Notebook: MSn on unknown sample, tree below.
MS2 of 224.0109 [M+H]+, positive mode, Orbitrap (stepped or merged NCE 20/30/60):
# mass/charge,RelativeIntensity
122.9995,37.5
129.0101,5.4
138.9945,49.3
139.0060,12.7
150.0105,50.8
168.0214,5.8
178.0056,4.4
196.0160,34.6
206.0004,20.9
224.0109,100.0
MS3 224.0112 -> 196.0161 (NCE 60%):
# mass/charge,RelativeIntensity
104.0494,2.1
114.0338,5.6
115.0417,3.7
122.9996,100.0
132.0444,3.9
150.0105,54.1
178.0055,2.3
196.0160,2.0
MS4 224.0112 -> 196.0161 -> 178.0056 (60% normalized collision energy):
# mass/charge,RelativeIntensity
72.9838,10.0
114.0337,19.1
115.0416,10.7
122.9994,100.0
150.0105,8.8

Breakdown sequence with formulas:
C10H7ClNO3+ -(CO)-> C9H7ClNO2+ -(H2O)-> C9H5ClNO+
formula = C10H6ClNO3
smiles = O=C(O)c1ncoc1-c1ccccc1Cl
